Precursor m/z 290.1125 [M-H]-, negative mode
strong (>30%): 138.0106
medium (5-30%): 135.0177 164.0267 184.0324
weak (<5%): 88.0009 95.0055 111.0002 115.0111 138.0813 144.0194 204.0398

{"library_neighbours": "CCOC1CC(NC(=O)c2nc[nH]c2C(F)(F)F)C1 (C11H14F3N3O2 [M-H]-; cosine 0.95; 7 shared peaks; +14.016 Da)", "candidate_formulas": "C12H16F3N3O2 (+1.1 ppm), C14H20ClF2NO (-1.3 ppm), C17H19ClFN (+2.6 ppm), C10H21F3NO3P (-4.6 ppm), C18H14FN3 (+8.9 ppm); 23 CHNOPSFCl formulas within 10 ppm", "formula": "C12H16F3N3O2", "groups": "amide; imidazole; trifluoromethyl", "smiles": "CC(C)OC1CC(NC(=O)c2nc[nH]c2C(F)(F)F)C1", "instrument": "Bruker timsTOF Pro 2", "collision_energy": "40 eV", "ccs": "170.7"}
